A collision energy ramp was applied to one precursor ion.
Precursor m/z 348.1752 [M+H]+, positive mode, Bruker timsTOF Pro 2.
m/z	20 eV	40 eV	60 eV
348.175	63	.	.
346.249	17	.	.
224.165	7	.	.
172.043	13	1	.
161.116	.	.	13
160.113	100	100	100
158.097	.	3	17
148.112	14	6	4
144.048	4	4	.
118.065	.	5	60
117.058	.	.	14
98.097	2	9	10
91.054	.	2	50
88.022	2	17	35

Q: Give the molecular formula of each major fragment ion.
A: 172.043 C7H10NO2S+, 160.113 C11H14N+, 158.097 C11H12N+, 148.112 C10H14N+, 118.065 C8H8N+, 117.058 C8H7N+, 91.054 C7H7+, 88.022 C3H6NS+
Q: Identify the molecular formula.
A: C18H25N3O2S
Q: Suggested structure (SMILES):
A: CCC(=O)N1CSCC1C(=O)NCc1ccccc1N1CCCC1
